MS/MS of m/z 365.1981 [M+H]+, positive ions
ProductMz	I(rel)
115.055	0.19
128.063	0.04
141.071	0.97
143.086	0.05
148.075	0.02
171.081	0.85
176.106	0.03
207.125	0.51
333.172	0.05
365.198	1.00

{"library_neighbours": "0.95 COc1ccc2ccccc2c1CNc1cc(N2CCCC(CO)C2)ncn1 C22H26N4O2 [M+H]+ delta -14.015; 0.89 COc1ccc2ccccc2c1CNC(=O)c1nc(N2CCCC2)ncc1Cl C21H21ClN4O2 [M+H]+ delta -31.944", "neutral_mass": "364.1899", "candidate_formulas": "C15H29ClF4N2O (+1.0 ppm), C21H24N4O2 (+2.5 ppm), C18H30F2O3S (+6.7 ppm), C16H22F2N8 (-7.5 ppm); 49 CHNOPSFCl formulas within 10 ppm", "formula": "C21H24N4O2", "fragments": "207.125 C10H15N4O+, 171.081 C12H11O+, 141.071 C11H9+", "groups": "alcohol, methoxy, benzene ring, pyrrolidine, pyrimidine", "smiles": "COc1ccc2ccccc2c1CNc1cc(N2CCCC2CO)ncn1", "name": "[1-(6-{[(2-methoxynaphthalen-1-yl)methyl]amino}pyrimidin-4-yl)pyrrolidin-2-yl]methanol", "instrument": "Bruker timsTOF Pro 2", "collision_energy": "20/40/60 eV combined", "ccs": "191.0"}
